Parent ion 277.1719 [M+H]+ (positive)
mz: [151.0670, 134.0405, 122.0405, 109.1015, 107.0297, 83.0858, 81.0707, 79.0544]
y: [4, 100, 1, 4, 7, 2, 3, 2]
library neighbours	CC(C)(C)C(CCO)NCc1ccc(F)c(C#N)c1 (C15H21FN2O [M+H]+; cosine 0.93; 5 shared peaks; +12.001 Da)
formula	C16H21FN2O
smiles	CC(CC1CCOCC1)NCc1cc(C#N)ccc1F
instrument	Bruker timsTOF Pro 2
collision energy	40 eV
ccs	166.7
